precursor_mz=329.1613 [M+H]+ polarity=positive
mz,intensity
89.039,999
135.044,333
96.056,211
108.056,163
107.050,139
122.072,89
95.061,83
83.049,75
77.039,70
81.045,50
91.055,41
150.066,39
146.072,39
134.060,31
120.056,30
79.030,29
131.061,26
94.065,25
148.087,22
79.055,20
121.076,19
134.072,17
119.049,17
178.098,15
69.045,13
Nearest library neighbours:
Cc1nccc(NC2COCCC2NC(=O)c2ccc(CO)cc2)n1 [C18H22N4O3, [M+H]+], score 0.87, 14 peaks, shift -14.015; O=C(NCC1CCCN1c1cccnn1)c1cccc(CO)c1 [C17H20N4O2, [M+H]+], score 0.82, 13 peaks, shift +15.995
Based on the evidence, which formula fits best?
C17H20N4O3
Main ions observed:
135.044 C8H7O2+, 96.056 C4H6N3+, 89.039 C7H5+
What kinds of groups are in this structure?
amide, alcohol, benzene ring, pyrimidine
Propose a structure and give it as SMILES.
O=C(NC1CCOCC1Nc1ccncn1)c1cccc(CO)c1
Chemical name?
3-(hydroxymethyl)-N-[(3S,4S)-3-[(pyrimidin-4-yl)amino]oxan-4-yl]benzamide
MS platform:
Bruker timsTOF Pro 2
Energy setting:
60 eV
CCS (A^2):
180.6
